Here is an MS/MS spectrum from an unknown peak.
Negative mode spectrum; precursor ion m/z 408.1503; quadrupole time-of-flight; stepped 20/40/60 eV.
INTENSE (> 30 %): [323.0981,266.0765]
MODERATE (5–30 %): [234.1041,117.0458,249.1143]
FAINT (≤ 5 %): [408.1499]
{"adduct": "[M-H]-", "formula": "C21H23N5O2S", "groups": "amide; imide; urea; thioether; benzene ring", "smiles": "Cc1cccc(-c2nnc(SCC(=O)NC(=O)NC(C)C)n2-c2ccccc2)c1"}
